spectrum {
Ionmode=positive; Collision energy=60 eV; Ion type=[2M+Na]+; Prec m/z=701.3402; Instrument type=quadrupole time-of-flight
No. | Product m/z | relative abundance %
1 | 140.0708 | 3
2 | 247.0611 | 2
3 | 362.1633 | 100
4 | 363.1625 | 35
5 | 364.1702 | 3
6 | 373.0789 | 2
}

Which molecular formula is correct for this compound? C17H23F2N3O2. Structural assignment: CC1CCOCCN1C(=O)NC1CCN(c2ccc(F)cc2F)C1.
